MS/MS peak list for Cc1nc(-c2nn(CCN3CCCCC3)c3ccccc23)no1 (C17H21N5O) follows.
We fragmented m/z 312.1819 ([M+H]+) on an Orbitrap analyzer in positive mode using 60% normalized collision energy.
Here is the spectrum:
+++, above 30% of base peak	112.1117 [C7H14N+]
++, 5-30%	55.0540 [C4H7+] 56.0492 [C3H6N+] 69.0695 [C5H9+] 84.0804 [C5H10N+]
+, below 5%	41.0385 [C3H5+] 44.0493 [C2H6N+] 58.0649 [C3H8N+] 110.0961 [C7H12N+]
